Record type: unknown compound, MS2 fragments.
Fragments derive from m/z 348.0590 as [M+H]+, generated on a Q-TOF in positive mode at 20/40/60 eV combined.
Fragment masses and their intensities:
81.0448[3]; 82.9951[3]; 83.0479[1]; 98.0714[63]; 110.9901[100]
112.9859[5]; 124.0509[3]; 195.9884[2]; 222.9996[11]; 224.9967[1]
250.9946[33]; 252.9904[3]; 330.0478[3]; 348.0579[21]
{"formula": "C14H13N5O2S2", "smiles": "Cn1ccc(NC(=O)Cc2csc(NC(=O)c3cccs3)n2)n1"}
